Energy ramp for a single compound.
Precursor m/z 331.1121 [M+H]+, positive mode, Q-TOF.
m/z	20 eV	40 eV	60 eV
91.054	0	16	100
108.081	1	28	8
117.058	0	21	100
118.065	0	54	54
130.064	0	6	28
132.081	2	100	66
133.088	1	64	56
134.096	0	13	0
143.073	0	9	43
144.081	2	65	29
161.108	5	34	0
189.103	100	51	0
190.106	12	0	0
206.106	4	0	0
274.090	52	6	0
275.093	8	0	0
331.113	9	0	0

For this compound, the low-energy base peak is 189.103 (C11H13N2O+) and the high-energy base peak is 117.058 (C8H7N+).
1. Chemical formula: C17H18N2O3S
2. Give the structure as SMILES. O=C1NCCC1Nc1cccc(CS(=O)(=O)c2ccccc2)c1
